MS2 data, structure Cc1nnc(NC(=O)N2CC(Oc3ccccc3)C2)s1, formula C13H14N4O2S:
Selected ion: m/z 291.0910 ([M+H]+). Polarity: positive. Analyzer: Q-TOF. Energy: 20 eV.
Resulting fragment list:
142.0075 : 999 C4H4N3OS+
291.0919 : 566 C13H15N4O2S+
107.0496 : 449 C7H7O+
150.0920 : 313 C9H12NO+
133.0654 : 101 C9H9O+
105.0707 : 42 C8H9+
116.0285 : 38 C3H6N3S+
131.0496 : 34 C9H7O+
CCS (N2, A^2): 172.4
